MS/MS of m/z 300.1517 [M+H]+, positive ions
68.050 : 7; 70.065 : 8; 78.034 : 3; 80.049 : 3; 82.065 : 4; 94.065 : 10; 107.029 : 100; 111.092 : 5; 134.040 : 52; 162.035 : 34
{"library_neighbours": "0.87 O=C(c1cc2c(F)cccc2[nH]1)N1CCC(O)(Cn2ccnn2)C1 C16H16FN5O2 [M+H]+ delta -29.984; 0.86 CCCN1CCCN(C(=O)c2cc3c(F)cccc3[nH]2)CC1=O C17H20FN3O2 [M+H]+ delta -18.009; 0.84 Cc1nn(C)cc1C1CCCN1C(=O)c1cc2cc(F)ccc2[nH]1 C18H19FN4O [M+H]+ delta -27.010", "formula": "C17H18FN3O", "smiles": "O=C(c1cc2c(F)cccc2[nH]1)N1CCC(N2CC=CC2)C1", "name": "2-[3-(2,5-dihydro-1H-pyrrol-1-yl)pyrrolidine-1-carbonyl]-4-fluoro-1H-indole", "instrument": "Bruker timsTOF Pro 2", "collision_energy": "60 eV", "ccs": "170.5"}
